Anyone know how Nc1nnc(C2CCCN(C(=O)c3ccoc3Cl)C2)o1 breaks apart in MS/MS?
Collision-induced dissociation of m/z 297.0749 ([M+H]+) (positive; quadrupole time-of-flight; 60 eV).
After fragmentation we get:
128.974 999 C5H2ClO2+
86.963 415
72.984 258 C3H2Cl+
100.979 80 C4H2ClO+
CCS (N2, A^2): 161.0
